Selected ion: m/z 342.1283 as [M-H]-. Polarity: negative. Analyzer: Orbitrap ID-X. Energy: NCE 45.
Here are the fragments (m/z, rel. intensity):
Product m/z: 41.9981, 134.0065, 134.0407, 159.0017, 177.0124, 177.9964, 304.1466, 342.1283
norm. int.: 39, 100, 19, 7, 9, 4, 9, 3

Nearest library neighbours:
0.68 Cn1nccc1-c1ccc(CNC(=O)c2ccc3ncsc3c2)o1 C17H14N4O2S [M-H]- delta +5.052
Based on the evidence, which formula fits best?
C18H21N3O2S
Molecular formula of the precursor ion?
C18H20N3O2S-
Which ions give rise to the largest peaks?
177.0124 C8H5N2OS-, 134.0065 C7H4NS-, 41.9981 CNO-
Notes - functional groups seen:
amide, lactam, pyridine, thiophene
Translate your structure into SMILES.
O=C(NC1CC(=O)N(C2CCCCC2)C1)c1cnc2ccsc2c1
Identified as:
N-(1-cyclohexyl-5-oxopyrrolidin-3-yl)thieno[3,2-b]pyridine-6-carboxamide
